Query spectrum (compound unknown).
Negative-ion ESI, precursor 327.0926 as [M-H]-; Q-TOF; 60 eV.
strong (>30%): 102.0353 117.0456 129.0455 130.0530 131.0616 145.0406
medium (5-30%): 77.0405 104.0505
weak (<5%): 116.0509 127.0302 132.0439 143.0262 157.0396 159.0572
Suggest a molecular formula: C16H16N4O2S
Write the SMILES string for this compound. CCc1cnc(CNC(=O)Cn2c(=O)cnc3ccccc32)s1
